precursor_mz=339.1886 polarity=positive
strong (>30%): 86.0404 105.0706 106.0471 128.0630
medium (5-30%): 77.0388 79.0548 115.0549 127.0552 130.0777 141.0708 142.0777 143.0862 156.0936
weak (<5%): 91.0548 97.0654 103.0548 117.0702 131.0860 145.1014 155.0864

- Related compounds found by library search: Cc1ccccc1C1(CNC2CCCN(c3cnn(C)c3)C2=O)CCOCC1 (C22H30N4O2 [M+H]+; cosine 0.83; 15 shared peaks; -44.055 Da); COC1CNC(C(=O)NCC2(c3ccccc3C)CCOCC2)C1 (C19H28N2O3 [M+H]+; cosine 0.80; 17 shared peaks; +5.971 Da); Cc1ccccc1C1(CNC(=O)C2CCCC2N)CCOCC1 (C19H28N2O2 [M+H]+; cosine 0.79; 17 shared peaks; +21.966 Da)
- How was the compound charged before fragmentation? [M+H]+
- Possible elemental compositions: C11H24F2N8S (+0.2 ppm), C18H24F2N2O2 (+2.2 ppm), C10H23FN8O4 (-3.9 ppm), C17H26N2O5 (-8.4 ppm); 34 CHNOPSFCl formulas within 10 ppm
- Formula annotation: C18H24F2N2O2
- Note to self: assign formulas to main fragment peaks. 106.0471 C4H6F2N+, 86.0404 C4H5FN+, 79.0548 C6H7+
- Structure, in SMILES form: Cc1ccccc1C1(CNC(=O)C2CC(F)(F)CN2)CCOCC1
- Which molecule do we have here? 4,4-difluoro-N-{[4-(2-methylphenyl)oxan-4-yl]methyl}pyrrolidine-2-carboxamide
- MS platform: Bruker timsTOF Pro 2
- Collision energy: 60 eV
- CCS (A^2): 178.8
